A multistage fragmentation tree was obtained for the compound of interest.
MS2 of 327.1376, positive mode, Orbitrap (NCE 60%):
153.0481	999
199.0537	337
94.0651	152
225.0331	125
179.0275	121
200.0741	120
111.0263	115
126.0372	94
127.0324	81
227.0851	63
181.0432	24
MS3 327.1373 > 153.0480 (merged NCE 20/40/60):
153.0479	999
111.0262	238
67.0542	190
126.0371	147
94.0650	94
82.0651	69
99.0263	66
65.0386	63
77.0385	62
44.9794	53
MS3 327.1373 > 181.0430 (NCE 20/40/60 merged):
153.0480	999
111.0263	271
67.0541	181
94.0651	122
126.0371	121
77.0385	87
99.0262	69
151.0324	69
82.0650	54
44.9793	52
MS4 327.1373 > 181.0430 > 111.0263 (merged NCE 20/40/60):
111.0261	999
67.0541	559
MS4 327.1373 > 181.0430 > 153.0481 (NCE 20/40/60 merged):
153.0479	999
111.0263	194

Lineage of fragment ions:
C15H23N2O4S+ -(C8H14O4)-> C7H9N2S+
C15H23N2O4S+ -(C7H14O3)-> C8H9N2OS+ -(CO)-> C7H9N2S+
1. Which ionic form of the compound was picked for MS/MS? [M+H]+
2. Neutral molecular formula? C15H22N2O4S
3. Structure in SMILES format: CCOC(=O)C1CCc2nc(NC(=O)OC(C)(C)C)sc2C1
